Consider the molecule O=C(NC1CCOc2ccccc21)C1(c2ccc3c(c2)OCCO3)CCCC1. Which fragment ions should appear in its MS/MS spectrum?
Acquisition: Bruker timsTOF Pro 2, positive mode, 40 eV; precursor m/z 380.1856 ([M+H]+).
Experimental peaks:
77.039 2 C6H5+
79.055 2 C6H7+
103.054 2 C8H7+
105.071 37 C8H9+
112.076 2 C6H10NO+
133.066 100 C9H9O+
149.060 13 C9H9O2+
203.108 78 C13H15O2+
248.129 2 C14H18NO3+
CCS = 191.8
